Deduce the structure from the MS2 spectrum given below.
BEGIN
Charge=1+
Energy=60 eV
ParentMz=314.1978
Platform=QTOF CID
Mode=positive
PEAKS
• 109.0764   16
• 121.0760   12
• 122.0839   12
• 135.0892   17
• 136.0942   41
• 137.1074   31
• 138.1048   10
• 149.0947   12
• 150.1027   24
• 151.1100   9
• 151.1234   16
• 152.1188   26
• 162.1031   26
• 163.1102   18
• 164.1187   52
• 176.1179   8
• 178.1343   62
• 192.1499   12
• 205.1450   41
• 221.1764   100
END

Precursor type [M+H]+; M(neutral) = 314.1978 - 1.0073 = 313.1905 Da.
Note: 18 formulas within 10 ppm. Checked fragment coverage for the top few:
C17H23N5O +0.8 ppm, 89%
C14H24FN5O2 -2.8 ppm, 89%
C15H28N3O2P -4.4 ppm, 82%
C16H28ClN3O -5.0 ppm, 76%
C14H27N5OS -9.9 ppm, 89%
Result: C17H23N5O (+0.8 ppm, RDBE 9). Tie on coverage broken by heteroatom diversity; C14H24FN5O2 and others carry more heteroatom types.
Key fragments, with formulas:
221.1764 C12H21N4+, loss of C5H3NO
205.1450 C11H17N4+, loss of C6H7NO
178.1343 C10H16N3+, loss of C7H8N2O
164.1187 C9H14N3+, loss of C8H10N2O
137.1074 C8H13N2+, loss of C9H11N3O
Bond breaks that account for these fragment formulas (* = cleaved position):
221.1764 *N1CCN(c2cc(C)nc(C(C)C)n2)CC1
137.1074 *c1cc(C)nc(C(C)C)n1
ID: Cc1cc(N2CCN(C(=O)c3ccc[nH]3)CC2)nc(C(C)C)n1  FORMULA: C17H23N5O
